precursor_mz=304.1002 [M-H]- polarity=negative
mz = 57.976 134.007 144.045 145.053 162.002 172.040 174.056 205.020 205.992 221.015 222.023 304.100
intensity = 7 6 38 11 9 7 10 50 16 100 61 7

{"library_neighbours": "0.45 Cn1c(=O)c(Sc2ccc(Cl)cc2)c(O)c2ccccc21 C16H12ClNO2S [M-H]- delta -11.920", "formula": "C16H19NO3S", "smiles": "Cn1c(=O)c([S+]([O-])C2CCCCC2)c(O)c2ccccc21", "name": "3-(cyclohexylsulfinyl)-4-hydroxy-1-methyl-2(1H)-quinolinone", "instrument": "Orbitrap ID-X, MSn scans merged into one pseudo-MS2", "collision_energy": "merged NCE 20/30/40/60"}
